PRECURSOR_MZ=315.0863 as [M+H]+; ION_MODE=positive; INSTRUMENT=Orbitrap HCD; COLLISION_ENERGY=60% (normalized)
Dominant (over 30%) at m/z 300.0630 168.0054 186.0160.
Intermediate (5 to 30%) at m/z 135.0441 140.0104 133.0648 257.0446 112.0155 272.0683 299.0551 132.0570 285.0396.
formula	C17H14O6
np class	Shikimates and Phenylpropanoids / Flavonoids / Flavones
name	Pectolinarigenin
smiles	COc1ccc(-c2cc(=O)c3c(O)c(OC)c(O)cc3o2)cc1
reported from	Cirsium japonicum, Millingtonia hortensis and 36 more
